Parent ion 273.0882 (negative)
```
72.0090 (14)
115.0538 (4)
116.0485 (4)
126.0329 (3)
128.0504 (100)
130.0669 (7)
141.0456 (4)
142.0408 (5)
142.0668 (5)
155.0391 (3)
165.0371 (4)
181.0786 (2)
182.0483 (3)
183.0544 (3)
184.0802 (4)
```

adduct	[M-H]-
candidate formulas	C14H14N2O4 (+0.4 ppm), C14H20ClFS (-1.3 ppm), C8H19ClN2O6 (+8.4 ppm); 33 CHNOPSFCl formulas within 10 ppm
formula	C14H14N2O4
precursor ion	C14H13N2O4-
fragments	182.0483 C11H6N2O-; 155.0391 C10H5NO-; 141.0456 C9H5N2-; 130.0669 C9H8N-; 128.0504 C9H6N-; 72.0090 C2H2NO2-
smiles	CC(O)C(NC(=O)c1cccc2cccnc12)C(=O)O
instrument	Bruker timsTOF Pro 2
collision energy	60 eV
ccs	166.7
